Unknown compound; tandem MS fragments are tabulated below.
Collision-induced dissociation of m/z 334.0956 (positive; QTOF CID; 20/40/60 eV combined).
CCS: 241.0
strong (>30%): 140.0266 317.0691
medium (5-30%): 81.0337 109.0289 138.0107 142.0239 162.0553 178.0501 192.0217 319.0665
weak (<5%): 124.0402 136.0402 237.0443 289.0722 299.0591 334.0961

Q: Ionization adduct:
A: [M+H]+
Q: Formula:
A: C16H16ClN3O3
Q: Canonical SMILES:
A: NCc1ccc(C(=O)NC2CCN(c3ccccc3Cl)C2=O)o1
